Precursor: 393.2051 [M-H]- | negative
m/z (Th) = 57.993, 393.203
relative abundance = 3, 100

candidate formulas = C18H35O7P (+0.9 ppm), C21H26N6O2 (+1.7 ppm), C26H31FS (-1.7 ppm), C10H29ClF2N10O2 (-2.0 ppm), C16H26F4N6O (+5.0 ppm); 36 CHNOPSFCl formulas within 5 ppm
formula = C21H26N6O2
rdbe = 12
class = N-alkylindoles
name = Quisinostat
smiles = C1CC(CNCc2cn(C)c3ccccc23)CCN1c1ncc(C(=O)NO)cn1
instrument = Orbitrap ID-X
collision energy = NCE 20
